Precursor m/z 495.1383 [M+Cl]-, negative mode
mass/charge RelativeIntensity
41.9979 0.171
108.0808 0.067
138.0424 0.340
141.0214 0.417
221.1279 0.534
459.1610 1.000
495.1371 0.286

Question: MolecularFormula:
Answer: C23H29ClN4O2S
Question: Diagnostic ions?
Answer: 41.9979 = cyanate
Question: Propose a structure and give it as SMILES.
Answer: Cc1ncc(Cl)cc1NCc1ccc(C(=O)NC(CC2CCCC2)C(=O)NC2CC2)s1
Question: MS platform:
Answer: Orbitrap ID-X
Question: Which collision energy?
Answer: merged NCE 15/20/60
